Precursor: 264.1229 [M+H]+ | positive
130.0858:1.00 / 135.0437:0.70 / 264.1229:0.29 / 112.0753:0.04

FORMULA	C14H17NO4
FRAGMENTS	135.0437 C8H7O2+, 130.0858 C6H12NO2+, 112.0753 C6H10NO+
SMILES	Cc1ccc(O)c(C(=O)N2CCC(C(=O)O)CC2)c1
NAME	1-(2-hydroxy-5-methylbenzoyl)piperidine-4-carboxylic acid
INSTRUMENT	Orbitrap ID-X
COLLISION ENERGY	NCE 20
